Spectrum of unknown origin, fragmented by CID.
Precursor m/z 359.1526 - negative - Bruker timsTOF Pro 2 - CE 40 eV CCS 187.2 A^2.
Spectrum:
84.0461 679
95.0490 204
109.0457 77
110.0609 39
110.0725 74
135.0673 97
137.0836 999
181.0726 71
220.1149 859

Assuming [M-H]-, what neutral mass results? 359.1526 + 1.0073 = 360.1599 Da.
formula_candidates=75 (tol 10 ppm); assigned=C18H21FN4O3; error=+0.3 ppm; rdbe=10
Formulas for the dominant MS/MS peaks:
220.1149 C13H15FNO-, loss of C5H5N3O2
137.0836 C6H9N4-, loss of C12H11FO3
135.0673 C6H7N4-, loss of C12H13FO3
110.0725 C5H8N3-, loss of C13H12FNO3
109.0457 C7H6F-, loss of C11H14N4O3
95.0490 C6H7O-, loss of C12H13FN4O2
84.0461 C4H6NO-, loss of C14H14FN3O2
These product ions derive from Cc1nnc2n1CC(C(=O)O)N(C(=O)CC(C)Cc1cccc(F)c1)C2, molecular formula C18H21FN4O3.
Isomers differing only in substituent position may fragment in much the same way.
